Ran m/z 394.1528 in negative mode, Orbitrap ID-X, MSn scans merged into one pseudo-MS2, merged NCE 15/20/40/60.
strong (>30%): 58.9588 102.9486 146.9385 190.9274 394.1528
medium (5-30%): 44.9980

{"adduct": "[M+Cl]-", "neutral_mass": "359.1845", "formula": "C19H25N3O4", "fragments": "44.9980 CHO2-", "smiles": "O=C(NCC1CC(=O)N(c2ccc3c(c2)OCO3)C1)NC1CCCCC1"}
